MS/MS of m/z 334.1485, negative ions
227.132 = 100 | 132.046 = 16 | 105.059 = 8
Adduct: [M-H]-
Neutral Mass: 335.1555
Formula: C18H25NO3S
Fragments: 227.132 C15H17NO-; 132.046 C8H6NO-; 105.059 C7H7N-
Smiles: COCCS(=O)Cc1cccc(NC(=O)C2CC3CCC2C3)c1
Instrument: Bruker timsTOF Pro 2
Collision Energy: 40 eV
Ccs: 182.9
